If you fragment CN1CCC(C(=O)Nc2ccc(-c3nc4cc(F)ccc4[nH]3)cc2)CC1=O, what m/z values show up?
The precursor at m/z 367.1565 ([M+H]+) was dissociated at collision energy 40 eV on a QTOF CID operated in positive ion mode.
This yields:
84.082[7] <C5H10N+>
94.066[5]
96.045[5]
112.077[36] <C6H10NO+>
122.061[9]
140.072[57] <C7H10NO2+>
227.086[6]
228.094[100] <C13H11FN3+>
229.078[4]
254.073[6] <C14H9FN3O+>
321.152[4] <C19H18FN4+>
336.115[6] <C19H15FN3O2+>
349.147[6] <C20H18FN4O+>
367.157[16] <C20H20FN4O2+>
